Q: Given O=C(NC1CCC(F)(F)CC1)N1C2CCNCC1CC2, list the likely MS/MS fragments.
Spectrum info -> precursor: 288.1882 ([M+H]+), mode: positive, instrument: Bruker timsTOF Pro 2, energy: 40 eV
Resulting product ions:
>30%: [153.1022 [C8H13N2O+]]
5-30%: [81.0710 [C6H9+], 99.0565 [C4H7N2O+], 108.0820, 110.0975 [C7H12N+], 111.0543 [C5H7N2O+], 127.1247 [C7H15N2+]]
<5%: [77.0399]
